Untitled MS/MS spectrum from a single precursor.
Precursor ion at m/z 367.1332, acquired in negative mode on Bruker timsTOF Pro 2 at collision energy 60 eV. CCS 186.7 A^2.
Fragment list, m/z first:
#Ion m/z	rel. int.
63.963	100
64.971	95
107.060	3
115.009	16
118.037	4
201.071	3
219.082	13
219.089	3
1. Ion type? [M-H]-
2. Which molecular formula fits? C17H24N2O5S
3. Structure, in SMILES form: c1c(C(=O)O)cc(S(=O)(=O)NCC2(N3CCOCC3)CC2)c(C)c1C
